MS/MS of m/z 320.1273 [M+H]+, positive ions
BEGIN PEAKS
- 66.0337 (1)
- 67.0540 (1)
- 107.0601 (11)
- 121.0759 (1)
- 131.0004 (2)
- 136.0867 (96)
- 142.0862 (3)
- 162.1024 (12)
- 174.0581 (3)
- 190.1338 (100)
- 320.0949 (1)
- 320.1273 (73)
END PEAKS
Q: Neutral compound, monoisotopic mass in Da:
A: 319.1200
Q: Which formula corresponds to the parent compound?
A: C15H18ClN5O
Q: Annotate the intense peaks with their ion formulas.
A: 190.1338 C11H16N3+, 162.1024 C9H12N3+, 136.0867 C7H10N3+, 107.0601 C6H7N2+
Q: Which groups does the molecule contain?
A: piperidine; pyrimidine; aryl chloride
Q: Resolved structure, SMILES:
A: Cc1cc(N2CCC(Oc3ncc(Cl)cn3)CC2)nc(C)n1
Q: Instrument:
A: Orbitrap ID-X
Q: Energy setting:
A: merged NCE 20/30/60
